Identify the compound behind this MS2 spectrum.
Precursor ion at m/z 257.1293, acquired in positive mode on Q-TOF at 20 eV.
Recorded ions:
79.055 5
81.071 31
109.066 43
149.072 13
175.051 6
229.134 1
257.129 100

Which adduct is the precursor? [M+H-CH3OH]+
Major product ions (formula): 175.051 C9H7N2O2+, 149.072 C8H9N2O+, 109.066 C7H9O+, 81.071 C6H9+, 79.055 C6H7+
Proposed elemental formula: C16H20N2O3
List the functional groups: methoxy, benzene ring
Structure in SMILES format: COc1ccc(-c2noc(C3(OC)CCCCC3)n2)cc1
